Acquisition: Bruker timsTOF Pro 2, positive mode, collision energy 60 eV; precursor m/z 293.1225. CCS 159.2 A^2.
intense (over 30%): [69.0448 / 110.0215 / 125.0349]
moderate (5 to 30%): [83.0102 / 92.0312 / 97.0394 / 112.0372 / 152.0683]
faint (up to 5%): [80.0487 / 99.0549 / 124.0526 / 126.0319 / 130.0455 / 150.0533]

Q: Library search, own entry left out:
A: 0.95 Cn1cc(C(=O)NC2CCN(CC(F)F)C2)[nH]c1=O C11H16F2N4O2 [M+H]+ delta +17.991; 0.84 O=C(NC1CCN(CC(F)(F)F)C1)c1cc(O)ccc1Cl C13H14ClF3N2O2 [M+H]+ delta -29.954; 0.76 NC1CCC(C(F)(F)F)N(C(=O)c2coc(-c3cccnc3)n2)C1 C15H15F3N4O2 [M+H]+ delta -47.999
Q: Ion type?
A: [M+H]+
Q: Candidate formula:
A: C11H15F3N4O2
Q: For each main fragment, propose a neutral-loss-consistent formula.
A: 125.0349 C5H5N2O2+; 110.0215 C3H3F3N+; 69.0448 C3H5N2+
Q: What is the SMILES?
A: C1CN(CC(F)(F)F)CC1NC(=O)c1cn(C)c(=O)[nH]1
